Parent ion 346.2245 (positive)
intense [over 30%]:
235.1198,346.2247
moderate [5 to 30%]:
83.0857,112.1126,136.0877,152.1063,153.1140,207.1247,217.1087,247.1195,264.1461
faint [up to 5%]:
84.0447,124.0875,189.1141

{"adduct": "[M+H]+", "candidate_formulas": "C9H29FN9O2P (+1.8 ppm), C18H27N5O2 (+2.2 ppm), C17H31NO6 (+6.0 ppm), C15H28F5N3 (-9.0 ppm), C18H32FNO2S (+10.0 ppm); 19 CHNOPSFCl formulas within 10 ppm", "formula": "C18H27N5O2", "fragments": "264.1461 C12H18N5O2+; 235.1198 C11H15N4O2+; 136.0877 C7H10N3+", "smiles": "CN(C)c1nccc(CNC(=O)C2CC(=O)N(C3CCCCC3)C2)n1", "instrument": "Bruker timsTOF Pro 2", "collision_energy": "20/40/60 eV combined", "ccs": "184.4"}
